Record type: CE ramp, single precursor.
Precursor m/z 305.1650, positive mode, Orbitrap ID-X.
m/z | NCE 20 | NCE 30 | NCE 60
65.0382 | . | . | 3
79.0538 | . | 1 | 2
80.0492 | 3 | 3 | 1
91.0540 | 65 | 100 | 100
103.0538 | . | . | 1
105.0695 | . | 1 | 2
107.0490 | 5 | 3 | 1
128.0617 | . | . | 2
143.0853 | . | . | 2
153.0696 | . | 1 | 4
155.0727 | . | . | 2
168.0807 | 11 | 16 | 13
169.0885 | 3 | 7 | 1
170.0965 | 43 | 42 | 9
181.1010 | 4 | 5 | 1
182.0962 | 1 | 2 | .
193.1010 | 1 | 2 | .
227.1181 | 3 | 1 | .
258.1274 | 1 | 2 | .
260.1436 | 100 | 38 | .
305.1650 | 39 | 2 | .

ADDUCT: [M+H]+
FRAGMENTS: 170.0965 C12H12N+; 168.0807 C12H10N+; 91.0540 C7H7+
FORMULA: C20H20N2O
SMILES: c1cccc(CC(C(=O)NCc2ccccc2)n2cccc2)c1
